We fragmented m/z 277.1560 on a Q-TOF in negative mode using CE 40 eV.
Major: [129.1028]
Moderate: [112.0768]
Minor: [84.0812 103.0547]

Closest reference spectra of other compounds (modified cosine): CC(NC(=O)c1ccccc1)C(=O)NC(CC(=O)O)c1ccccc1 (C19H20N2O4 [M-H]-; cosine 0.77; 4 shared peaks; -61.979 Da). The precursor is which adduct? [M-H]-. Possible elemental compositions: C15H22N2O3 (+0.8 ppm), C13H24F2N2S (+1.6 ppm), C12H23FN2O4 (-3.3 ppm), C15H22F4 (-8.9 ppm); 13 CHNOPSFCl formulas within 10 ppm. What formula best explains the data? C15H22N2O3. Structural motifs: carboxylic acid; amide; primary amine; benzene ring. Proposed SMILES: CCC(N)(CC)C(=O)NC(CC(=O)O)c1ccccc1.
